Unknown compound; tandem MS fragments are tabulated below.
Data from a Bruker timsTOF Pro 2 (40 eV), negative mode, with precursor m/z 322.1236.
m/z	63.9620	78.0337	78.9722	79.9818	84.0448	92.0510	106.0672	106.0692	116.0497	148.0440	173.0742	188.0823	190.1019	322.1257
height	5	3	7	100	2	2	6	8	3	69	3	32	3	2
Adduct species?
[M-H]-
Which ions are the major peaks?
188.0823 C10H10N3O-; 148.0440 C5H10NO2S-; 106.0692 C4H12NS-; 106.0672 C7H8N-; 79.9818 H2NO2S-; 78.9722 HNO2S-; 63.9620 O2S-
What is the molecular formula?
C15H21N3O3S
IHD?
7
What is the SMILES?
CN1C(=O)CC(NS(=O)(=O)CCC2CC2)C1c1cccnc1
